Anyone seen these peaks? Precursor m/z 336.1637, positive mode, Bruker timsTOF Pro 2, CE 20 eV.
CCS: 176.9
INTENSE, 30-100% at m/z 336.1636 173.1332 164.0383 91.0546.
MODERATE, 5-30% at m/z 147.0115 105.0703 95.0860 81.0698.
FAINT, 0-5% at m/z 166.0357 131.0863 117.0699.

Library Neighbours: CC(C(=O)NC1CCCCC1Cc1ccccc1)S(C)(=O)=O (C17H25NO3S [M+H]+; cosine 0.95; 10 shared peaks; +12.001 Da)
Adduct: [M+H]+
Neutral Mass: 335.1555
Formula: C18H25NO3S
Fragments: 173.1332 C13H17+; 164.0383 C5H10NO3S+; 147.0115 C5H7O3S+; 117.0699 C9H9+; 105.0703 C8H9+; 95.0860 C7H11+; 91.0546 C7H7+; 81.0698 C6H9+
Smiles: O=C(NC1CCCCC1Cc1ccccc1)C1CCS(=O)(=O)C1
